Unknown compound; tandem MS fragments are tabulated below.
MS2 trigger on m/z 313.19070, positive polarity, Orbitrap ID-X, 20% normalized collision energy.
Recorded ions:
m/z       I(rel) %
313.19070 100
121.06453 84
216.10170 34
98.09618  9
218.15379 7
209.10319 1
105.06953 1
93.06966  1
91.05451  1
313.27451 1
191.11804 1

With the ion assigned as [M+H]+, the free molecule has mass 313.19070 - 1.0073 = 312.1834.
Formula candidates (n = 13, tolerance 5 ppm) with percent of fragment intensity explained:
C19H24N2O2 -1.1 ppm, 99%
C10H26FN6O2P -1.5 ppm, 37%
C11H26ClFN6O -2.1 ppm, 37%
C12H21FN8O +3.8 ppm, 74%
C16H25FN2O3 -4.8 ppm, 74%
Formula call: C19H24N2O2 | -1.1 ppm | RDBE 9
Interpretation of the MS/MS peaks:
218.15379 C14H20NO+, loss of C5H5NO
216.10170 C13H14NO2+, loss of C6H11N
121.06453 C8H9O+, loss of C11H16N2O
98.09618 C6H12N+, loss of C13H13NO2
Final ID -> COc1ccccc1CN1CCCC(COc2ccncc2)C1 | C19H24N2O2
